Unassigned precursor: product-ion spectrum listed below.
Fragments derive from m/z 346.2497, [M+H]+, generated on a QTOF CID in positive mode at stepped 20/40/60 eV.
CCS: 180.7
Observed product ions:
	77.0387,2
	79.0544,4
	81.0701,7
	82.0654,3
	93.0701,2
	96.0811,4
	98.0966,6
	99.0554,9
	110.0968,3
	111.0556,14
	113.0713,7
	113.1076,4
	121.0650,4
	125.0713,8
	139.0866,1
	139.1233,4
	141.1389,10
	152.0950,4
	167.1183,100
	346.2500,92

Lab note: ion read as [M+H]+, so M = 346.2497 - 1.0073 = 345.2424 Da.
Of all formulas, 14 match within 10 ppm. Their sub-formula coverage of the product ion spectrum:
C17H32FN3O3 -1.0 ppm, 97%
C20H31N3O2 +2.3 ppm, 100%
C15H32ClN7 +4.8 ppm, 26%
C13H28FN9O +6.8 ppm, 100%
C17H35N3O2S -7.5 ppm, 97%
Candidate C20H31N3O2 preferred (+2.3 ppm, RDBE 7); candidates such as C13H28FN9O achieve the same coverage only with more heteroatom kinds.
Identify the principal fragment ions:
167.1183 C9H15N2O+, loss of C11H17NO
141.1389 C8H17N2+, loss of C12H15NO2
125.0713 C6H9N2O+, loss of C14H23NO
111.0556 C5H7N2O+, loss of C15H25NO
99.0554 C4H7N2O+, loss of C16H25NO
Match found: C20H31N3O2 / c1cc(CCNC(=O)N2CCC3CCC(C2)N3C)ccc1OC(C)C
